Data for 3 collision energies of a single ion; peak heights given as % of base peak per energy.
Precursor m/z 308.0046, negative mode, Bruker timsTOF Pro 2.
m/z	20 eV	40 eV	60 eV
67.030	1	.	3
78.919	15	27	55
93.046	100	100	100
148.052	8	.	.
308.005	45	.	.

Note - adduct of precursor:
[M-H]-
Assign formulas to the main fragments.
93.046 C5H5N2-, 78.919 Br-
Predicted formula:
C12H12BrN3O2
What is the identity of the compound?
5-bromo-3-methyl-N-[2-(pyridazin-4-yl)ethyl]furan-2-carboxamide
Identify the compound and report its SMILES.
Cc1cc(Br)oc1C(=O)NCCc1ccnnc1
